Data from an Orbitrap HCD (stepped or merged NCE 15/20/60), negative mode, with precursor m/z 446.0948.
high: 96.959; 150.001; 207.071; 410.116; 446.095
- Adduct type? [M+Cl]-
- Exact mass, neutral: 411.1253
- Formula: C21H21N3O4S
- Candidate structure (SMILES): O1COc2cc(-c3nnc(CSc4ccc(NC(=O)CCCC)cc4)o3)ccc21
- Identify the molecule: N-[4-({[5-(2H-1,3-BENZODIOXOL-5-YL)-1,3,4-OXADIAZOL-2-YL]METHYL}SULFANYL)PHENYL]PENTANAMIDE
